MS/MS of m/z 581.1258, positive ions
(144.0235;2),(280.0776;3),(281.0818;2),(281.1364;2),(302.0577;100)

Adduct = [2M+Na]+
Formula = C12H13N3O3S
Smiles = COc1cc(CNC(=O)Nc2nccs2)ccc1O
Instrument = Bruker timsTOF Pro 2
Collision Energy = 20 eV
Ccs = 225.9
